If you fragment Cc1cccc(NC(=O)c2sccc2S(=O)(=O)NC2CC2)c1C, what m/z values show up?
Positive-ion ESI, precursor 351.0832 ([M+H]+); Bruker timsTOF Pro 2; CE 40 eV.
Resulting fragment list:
77.0381	7
91.0534	2
93.0704	5
97.0113	3
103.0552	3
108.0832	3
120.0810	100
121.0657	3
121.0891	3
122.0955	3
136.0739	2
158.9595	3
174.9549	4
212.0542	20
215.0400	42
216.0392	4
230.0616	8
230.0659	24
294.0227	3
294.0312	3
CCS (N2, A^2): 178.4
